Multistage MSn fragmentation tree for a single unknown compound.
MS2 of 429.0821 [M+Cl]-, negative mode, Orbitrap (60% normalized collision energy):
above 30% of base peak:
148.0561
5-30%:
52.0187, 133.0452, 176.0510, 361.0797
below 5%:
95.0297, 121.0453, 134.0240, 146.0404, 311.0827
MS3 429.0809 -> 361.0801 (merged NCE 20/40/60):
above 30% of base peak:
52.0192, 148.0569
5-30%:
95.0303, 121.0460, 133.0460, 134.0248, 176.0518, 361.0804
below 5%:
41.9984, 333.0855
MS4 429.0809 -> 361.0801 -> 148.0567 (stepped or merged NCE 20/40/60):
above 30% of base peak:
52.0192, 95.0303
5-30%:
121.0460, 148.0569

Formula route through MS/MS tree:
C19H17ClF3N2O4- -(CH5ClO)-> C18H12F3N2O3- -(C9H5F2NO3)-> C9H7FN-
What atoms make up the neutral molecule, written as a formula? C19H17F3N2O4. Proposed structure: COC(=O)N1CCc2ccc(F)cc2C1C(=O)Nc1cccc(OC(F)F)c1.
